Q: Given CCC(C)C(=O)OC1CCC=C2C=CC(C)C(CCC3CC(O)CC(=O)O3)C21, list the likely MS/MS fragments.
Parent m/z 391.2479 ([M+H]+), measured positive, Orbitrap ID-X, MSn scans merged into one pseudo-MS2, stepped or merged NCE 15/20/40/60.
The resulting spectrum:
185.1326:100 143.0855:55 159.1168:45 128.0620:43 229.1591:25 129.0698:16 169.1013:16 165.0699:15 211.1484:14 271.1696:11 144.0934:11 102.0464:9 253.1590:8 157.1012:7 142.0777:7 119.0855:7 91.0542:7 155.0855:6 154.0777:6 79.0542:6
